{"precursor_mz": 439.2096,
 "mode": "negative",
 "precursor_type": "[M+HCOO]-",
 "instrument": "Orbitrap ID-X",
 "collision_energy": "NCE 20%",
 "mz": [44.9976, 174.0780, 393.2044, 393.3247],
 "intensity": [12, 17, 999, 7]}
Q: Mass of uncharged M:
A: 394.2117
Q: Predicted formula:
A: C21H26N6O2
Q: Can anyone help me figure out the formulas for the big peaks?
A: 393.2044 C21H25N6O2-
Q: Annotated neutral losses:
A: CH2O2 (formic acid from the adduct) to 393.2044
Q: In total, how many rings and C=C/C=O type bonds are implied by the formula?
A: 12
Q: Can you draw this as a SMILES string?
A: c1cc(C(=O)NCCNc2cc(-n3ccnc3C)ncn2)ccc1OCCCC
